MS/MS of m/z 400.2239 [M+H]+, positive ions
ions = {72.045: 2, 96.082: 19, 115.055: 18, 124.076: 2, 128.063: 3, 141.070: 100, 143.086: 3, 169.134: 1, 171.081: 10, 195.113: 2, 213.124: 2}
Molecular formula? C22H29N3O4. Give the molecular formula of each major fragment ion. 141.070 C11H9+; 115.055 C9H7+; 96.082 C6H10N+. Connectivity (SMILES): COc1ccc2ccccc2c1CNC(=O)N1CCCC(O)(CC(=O)N(C)C)C1. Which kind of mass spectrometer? Bruker timsTOF Pro 2. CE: 60 eV. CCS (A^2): 190.0.
